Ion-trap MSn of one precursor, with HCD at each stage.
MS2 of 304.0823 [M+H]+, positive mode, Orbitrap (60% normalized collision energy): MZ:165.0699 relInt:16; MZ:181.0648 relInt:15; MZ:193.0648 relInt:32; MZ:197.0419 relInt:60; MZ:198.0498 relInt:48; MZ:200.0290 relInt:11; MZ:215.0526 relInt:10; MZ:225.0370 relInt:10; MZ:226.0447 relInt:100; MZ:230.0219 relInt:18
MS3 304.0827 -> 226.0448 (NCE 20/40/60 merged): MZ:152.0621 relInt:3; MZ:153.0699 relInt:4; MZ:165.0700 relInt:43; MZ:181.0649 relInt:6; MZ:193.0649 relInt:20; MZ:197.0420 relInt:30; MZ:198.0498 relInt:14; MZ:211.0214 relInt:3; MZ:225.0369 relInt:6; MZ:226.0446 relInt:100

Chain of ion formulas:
C16H18NOS2+ -(C2H8NS)-> C14H10OS+
formula: C16H17NOS2
smiles: Cc1sc(CN(C)C)c2c1C(=O)c1ccccc1CS2
